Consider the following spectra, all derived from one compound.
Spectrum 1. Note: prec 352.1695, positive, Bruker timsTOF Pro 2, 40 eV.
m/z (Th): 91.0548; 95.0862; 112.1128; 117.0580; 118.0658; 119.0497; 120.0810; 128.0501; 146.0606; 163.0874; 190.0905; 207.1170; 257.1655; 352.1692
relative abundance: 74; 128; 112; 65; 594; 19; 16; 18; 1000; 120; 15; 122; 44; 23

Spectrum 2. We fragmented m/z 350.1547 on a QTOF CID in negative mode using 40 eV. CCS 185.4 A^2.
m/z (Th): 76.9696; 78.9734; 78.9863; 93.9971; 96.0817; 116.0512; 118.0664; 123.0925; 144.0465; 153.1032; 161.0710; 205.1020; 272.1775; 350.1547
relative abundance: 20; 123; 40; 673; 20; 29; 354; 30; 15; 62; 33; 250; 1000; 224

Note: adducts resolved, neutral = 351.1622 from 352.1695 as [M+H]+; 351.1620 from 350.1547 as [M-H]-.
Question: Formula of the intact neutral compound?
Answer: C17H25N3O3S
Question: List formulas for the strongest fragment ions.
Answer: from the [M-H]- precursor, 272.1775 C16H22N3O-, 153.1032 C8H13N2O-, 118.0664 C8H8N-, 93.9971 CH4NO2S-, 78.9734 HNO2S-
Question: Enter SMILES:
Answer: N(CC1CCCCC1NS(C)(=O)=O)C(=O)C1CC1c1cccnc1
